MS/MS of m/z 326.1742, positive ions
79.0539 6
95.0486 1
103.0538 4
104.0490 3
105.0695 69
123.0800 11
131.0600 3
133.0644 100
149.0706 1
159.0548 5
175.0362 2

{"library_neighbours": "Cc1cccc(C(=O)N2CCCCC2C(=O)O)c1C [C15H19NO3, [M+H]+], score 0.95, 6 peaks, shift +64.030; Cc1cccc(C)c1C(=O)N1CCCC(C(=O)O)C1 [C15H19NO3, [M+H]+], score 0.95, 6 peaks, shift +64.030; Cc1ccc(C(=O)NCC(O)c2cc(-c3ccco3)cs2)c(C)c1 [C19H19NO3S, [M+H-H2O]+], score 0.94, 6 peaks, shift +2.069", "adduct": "[M+H]+", "formula": "C20H23NO3", "rdbe": "10", "smiles": "COc1cc2c(cc1OC)CN(C(=O)c1cccc(C)c1C)CC2", "instrument": "Orbitrap ID-X", "collision_energy": "NCE 60"}
